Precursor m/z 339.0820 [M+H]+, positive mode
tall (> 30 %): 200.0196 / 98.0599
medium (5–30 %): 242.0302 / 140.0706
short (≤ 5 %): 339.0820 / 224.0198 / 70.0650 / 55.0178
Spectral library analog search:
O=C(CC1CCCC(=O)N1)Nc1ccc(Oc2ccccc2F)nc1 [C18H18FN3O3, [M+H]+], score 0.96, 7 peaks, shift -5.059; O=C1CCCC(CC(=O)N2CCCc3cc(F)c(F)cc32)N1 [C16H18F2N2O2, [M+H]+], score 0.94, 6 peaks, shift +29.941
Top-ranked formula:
C12H14ClF3N4O2
Precursor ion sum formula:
C12H15ClF3N4O2+
Elucidated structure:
O=C(CC1CCCC(=O)N1)Nc1nn(CC(F)(F)F)cc1Cl
Instrument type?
Orbitrap ID-X
CE:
30% (normalized)
